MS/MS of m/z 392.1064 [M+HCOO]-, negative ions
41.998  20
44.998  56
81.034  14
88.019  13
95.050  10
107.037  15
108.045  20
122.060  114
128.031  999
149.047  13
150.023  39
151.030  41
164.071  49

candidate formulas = C17H15F2N3O3 (+0.1 ppm), C12H13N9O4 (-2.5 ppm), C12H15F6N3O2 (+3.9 ppm); 42 CHNOPSFCl formulas within 5 ppm
formula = C17H15F2N3O3
fragments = 122.060 C7H8NO-
smiles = Fc1cccc(F)c1NC(=O)NCc1ccc(-c2c(C)noc2C)o1
instrument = Orbitrap ID-X
collision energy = 60% (normalized)
